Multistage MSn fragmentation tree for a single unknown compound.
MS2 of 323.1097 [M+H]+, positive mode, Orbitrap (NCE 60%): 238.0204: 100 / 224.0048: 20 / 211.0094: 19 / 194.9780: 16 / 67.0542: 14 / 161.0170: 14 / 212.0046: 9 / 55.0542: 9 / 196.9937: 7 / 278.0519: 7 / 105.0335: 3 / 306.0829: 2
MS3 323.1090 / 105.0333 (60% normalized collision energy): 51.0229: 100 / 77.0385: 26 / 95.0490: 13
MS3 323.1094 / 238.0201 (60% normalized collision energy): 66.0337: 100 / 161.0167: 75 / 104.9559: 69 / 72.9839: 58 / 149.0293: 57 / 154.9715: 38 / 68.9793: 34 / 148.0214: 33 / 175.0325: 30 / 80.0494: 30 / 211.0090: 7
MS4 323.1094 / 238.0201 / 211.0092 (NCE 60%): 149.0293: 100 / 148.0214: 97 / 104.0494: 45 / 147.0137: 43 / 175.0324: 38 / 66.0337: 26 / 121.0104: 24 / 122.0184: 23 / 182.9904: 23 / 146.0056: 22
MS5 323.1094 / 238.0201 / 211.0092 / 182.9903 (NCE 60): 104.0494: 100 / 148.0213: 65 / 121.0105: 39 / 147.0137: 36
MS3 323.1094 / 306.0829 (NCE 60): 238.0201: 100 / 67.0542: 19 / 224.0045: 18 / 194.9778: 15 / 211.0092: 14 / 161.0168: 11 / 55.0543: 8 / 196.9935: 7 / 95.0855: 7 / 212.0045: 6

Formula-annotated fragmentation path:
C15H20ClN4S+, minus C5H11N gives C10H9ClN3S+, minus CHN gives C9H8ClN2S+, minus CH2N gives C8H6ClNS+
C15H20ClN4S+, minus H3N gives C15H17ClN3S+
{"formula": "C15H19ClN4S", "smiles": "CC(N)C1CCCN(c2ccc(-c3ccc(Cl)s3)nn2)C1"}
